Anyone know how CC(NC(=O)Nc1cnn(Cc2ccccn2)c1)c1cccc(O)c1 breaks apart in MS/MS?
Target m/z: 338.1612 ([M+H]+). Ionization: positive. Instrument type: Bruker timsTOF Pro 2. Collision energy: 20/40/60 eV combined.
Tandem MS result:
m/z:77.0387 int:0.17 annotation:C6H5+
m/z:91.0543 int:0.12 annotation:C7H7+
m/z:92.0497 int:0.43 annotation:C6H6N+
m/z:93.0700 int:0.10 annotation:C7H9+
m/z:103.0545 int:0.17 annotation:C8H7+
m/z:121.0653 int:0.57 annotation:C8H9O+
m/z:158.0716 int:0.03 annotation:C9H8N3+
m/z:173.0831 int:0.04 annotation:C9H9N4+
m/z:175.0983 int:0.04 annotation:C9H11N4+
m/z:201.0778 int:0.43 annotation:C10H9N4O+
m/z:218.1043 int:1.00 annotation:C10H12N5O+
m/z:338.1617 int:0.18 annotation:C18H20N5O2+
Ion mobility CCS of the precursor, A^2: 183.1
